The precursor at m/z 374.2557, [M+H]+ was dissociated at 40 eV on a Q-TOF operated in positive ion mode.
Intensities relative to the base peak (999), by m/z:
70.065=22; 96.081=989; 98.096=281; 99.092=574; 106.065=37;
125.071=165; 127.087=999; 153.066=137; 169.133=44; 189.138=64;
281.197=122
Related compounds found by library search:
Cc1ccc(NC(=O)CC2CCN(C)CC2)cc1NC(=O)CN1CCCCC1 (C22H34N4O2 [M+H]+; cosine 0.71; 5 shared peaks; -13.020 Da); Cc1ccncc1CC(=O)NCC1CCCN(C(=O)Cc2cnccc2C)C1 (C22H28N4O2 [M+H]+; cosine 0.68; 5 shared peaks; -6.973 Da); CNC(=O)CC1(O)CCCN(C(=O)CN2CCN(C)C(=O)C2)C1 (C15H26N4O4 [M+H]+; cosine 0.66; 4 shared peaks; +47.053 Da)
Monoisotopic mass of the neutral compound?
373.2478
What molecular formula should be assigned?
C20H31N5O2
Formula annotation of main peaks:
127.087 C6H11N2O+, 99.092 C5H11N2+, 96.081 C6H10N+
Propose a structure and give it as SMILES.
C(CN1CCC(N(C)C(=O)CN2CCN(C)C(=O)C2)CC1)c1ccccn1
